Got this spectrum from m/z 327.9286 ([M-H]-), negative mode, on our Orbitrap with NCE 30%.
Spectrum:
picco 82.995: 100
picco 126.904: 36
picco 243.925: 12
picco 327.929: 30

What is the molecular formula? C11H8INOS. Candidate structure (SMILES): O=C(Nc1ccc(I)cc1)c1cccs1.
